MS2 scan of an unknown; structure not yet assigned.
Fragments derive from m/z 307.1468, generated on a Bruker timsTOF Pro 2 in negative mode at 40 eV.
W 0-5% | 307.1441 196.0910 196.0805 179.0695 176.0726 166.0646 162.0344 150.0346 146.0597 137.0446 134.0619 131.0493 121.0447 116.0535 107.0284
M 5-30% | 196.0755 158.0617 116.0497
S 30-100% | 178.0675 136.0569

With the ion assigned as [M+CH3COO]-, the free molecule has mass 307.1468 - 59.0139 = 248.1329.
With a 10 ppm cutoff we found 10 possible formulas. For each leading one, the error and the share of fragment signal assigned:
C14H17FN2O +1.8 ppm, 93%
C17H16N2 +6.4 ppm, 74%
C7H14F2N8 +8.1 ppm, 92%
C9H20N4O2S +9.1 ppm, 75%
Formula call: C14H17FN2O | +1.8 ppm | RDBE 7
Fragment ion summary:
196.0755 C13H10NO-, loss of C3H10FNO2
178.0675 C10H9FNO-, loss of C6H11NO2
136.0569 C8H7FN-, loss of C8H13NO3
116.0497 C8H6N-, loss of C8H14FNO3
Pieces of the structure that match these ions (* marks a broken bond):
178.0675 *C(=O)N1CCc2cc(F)ccc2C1
Structure: O=C(C1CCCN1)N1CCc2cc(F)ccc2C1 (C14H17FN2O).
